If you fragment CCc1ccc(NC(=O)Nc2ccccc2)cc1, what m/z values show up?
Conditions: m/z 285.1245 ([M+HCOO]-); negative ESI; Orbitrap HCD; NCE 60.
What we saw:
strong (>30%): 92.050 [C6H6N-] 120.082 [C8H10N-] 44.998
